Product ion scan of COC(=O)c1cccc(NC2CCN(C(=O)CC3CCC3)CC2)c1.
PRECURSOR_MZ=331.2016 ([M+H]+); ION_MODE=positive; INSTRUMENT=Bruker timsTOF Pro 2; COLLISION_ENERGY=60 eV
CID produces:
Small peaks (up to 5%): [93.058 [C6H7N+]]
Mid-size peaks (5 to 30%): [82.066 [C5H8N+], 117.057 [C8H7N+], 130.065 [C9H8N+], 135.045 [C8H7O2+], 144.045 [C9H6NO+], 162.056 [C9H8NO2+]]
Big peaks (over 30%): [84.082 [C5H10N+]]
Ion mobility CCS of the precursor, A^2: 180.9
